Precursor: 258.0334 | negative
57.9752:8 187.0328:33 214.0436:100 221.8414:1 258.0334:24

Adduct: [M-H]-
Formula: C12H9N3O2S
Fragments: 214.0436 C11H8N3S-
Groups: benzene ring; imidazole; thiazole
Name: [2-(1,3-thiazol-4-yl)-1H-benzimidazol-1-yl]acetic acid
Smiles: O=C([O-])C[n+]1c(-c2cscn2)[nH]c2ccccc21
Instrument: Orbitrap ID-X
Collision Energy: NCE 15
